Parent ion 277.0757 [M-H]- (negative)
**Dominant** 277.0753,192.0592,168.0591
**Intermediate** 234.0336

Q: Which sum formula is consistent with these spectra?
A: C12H14N4O2S
Q: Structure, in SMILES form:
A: CN1CCc2nc(NC(=O)c3cc(C)no3)sc2C1
Q: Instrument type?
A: Orbitrap ID-X
Q: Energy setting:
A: NCE 30%
